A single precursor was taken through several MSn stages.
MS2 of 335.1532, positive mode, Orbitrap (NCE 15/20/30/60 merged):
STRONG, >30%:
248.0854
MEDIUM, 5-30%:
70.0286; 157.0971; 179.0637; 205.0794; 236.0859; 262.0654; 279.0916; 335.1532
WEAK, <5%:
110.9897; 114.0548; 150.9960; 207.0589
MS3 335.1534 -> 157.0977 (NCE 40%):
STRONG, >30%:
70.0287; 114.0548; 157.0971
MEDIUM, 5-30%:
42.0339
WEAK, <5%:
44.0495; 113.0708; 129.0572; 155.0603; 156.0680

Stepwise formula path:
C16H23N4O2S+ -(C9H10N2S)-> C7H13N2O2+
{"adduct": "[M+H]+", "formula": "C16H22N4O2S", "smiles": "C1CN(C(=O)NCCn2nc(C)c(-c3ccsc3)c2C)CCO1"}
